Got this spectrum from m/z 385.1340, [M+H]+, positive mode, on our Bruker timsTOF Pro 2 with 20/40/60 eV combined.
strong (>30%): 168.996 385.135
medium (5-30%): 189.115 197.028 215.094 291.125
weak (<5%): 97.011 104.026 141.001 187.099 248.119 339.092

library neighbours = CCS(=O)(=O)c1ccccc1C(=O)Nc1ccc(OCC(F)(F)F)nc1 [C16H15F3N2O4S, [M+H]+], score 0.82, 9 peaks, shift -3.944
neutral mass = 384.1256
formula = C19H20N4O3S
smiles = CCS(=O)(=O)c1ccccc1C(=O)Nc1cccc(-c2nnc(C)n2C)c1
